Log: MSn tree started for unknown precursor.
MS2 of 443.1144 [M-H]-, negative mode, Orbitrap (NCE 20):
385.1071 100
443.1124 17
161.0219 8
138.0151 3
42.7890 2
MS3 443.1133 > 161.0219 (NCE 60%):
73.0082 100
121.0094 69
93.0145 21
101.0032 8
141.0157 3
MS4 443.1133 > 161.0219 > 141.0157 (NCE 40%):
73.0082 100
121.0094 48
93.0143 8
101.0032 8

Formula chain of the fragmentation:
C21H22F3O5S- -(C14H18O4S)-> C7H4F3O- -(FH)-> C7H3F2O-
Anyone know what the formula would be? C21H23F3O5S
Which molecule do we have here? Seladelpar
Predicted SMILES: CCOC(COc1ccc(C(F)(F)F)cc1)CSc1ccc(OCC(=O)O)c(C)c1
